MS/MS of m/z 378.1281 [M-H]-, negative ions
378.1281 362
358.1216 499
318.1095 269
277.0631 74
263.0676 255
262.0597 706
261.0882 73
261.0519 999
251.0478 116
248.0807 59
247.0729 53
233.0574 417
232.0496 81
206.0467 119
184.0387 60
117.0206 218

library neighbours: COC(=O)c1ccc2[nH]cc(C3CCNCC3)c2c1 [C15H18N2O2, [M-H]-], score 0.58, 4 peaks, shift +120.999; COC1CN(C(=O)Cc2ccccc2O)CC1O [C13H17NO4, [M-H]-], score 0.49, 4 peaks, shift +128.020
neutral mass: 379.1368
candidate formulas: C21H21N3O2S (-0.2 ppm), C16H16F3N7O (-3.9 ppm), C11H22N7O6P (-4.1 ppm), C18H19F6NO (-4.5 ppm), C13H20ClF2N7O2 (+4.9 ppm); 55 CHNOPSFCl formulas within 5 ppm
formula: C16H16F3N7O
neutral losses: FH (hydrogen fluoride) to 358.1216
smiles: N#Cc1cnc(Nc2cc(NCC3CNCCO3)c(C(F)(F)F)cn2)cn1
instrument: Orbitrap ID-X, MSn scans merged into one pseudo-MS2
collision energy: merged NCE 20/30/40/60
